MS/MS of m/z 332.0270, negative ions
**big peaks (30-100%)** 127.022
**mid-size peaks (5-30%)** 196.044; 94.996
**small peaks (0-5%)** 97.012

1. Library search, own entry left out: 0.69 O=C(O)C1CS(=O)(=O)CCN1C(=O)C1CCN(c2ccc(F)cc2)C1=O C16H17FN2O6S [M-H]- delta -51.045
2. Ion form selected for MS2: [M-H]-
3. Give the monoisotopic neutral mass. 333.0341
4. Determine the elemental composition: C12H15NO6S2
5. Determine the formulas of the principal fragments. 196.044 C9H10NO2S-, 127.022 C6H7OS-, 94.996 C5H3S-
6. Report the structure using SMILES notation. COCc1csc(C(=O)N2CCS(=O)(=O)CC2C(=O)O)c1
7. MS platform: Bruker timsTOF Pro 2
8. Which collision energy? 40 eV
9. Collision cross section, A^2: 171.7
